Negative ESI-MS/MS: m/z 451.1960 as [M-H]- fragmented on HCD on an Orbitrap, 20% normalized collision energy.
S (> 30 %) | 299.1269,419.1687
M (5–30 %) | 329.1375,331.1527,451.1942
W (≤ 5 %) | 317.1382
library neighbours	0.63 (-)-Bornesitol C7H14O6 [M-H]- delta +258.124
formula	C23H32O9
neutral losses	CH4O (methanol) to 419.1687
np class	Polyketides > Aromatic polyketides
smiles	CCCC=CC=CCCc1cc(O)c(C2OC(CO)C(O)C(O)C2O)c(O)c1C(=O)OC
main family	Trichocomaceae
